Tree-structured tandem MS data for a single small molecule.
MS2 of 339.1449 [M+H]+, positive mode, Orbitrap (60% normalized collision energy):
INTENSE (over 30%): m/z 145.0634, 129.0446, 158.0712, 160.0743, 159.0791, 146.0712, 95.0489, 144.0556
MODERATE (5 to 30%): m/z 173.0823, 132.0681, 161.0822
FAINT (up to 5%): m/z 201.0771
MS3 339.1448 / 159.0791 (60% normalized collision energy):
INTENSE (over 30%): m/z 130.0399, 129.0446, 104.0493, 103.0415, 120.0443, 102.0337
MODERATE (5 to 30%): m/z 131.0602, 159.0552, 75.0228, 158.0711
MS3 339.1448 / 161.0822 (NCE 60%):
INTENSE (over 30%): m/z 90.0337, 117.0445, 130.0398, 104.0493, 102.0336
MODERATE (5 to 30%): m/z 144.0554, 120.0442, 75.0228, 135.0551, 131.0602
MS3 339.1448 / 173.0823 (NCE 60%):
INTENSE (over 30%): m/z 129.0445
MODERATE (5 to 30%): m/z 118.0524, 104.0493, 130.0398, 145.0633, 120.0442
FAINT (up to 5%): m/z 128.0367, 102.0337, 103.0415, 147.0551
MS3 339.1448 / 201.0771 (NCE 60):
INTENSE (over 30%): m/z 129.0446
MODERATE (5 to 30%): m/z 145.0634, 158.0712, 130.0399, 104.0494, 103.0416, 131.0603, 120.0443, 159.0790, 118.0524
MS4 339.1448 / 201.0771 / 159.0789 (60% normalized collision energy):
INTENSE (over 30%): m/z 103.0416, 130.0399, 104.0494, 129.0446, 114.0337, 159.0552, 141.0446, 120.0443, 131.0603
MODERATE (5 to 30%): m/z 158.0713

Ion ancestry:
C18H19N4O3+, minus C9H10NO3 gives C9H9N3+
C18H19N4O3+, minus C10H10O3 gives C8H9N4+
C18H19N4O3+, minus C9H10O3 gives C9H9N4+
C18H19N4O3+, minus C8H10O2 gives C10H9N4O+, minus CNO gives C9H9N3+
Molecular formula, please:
C18H18N4O3
Give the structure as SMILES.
CCOc1ccccc1OCC(=O)NN=C1N=C(N)c2ccccc21
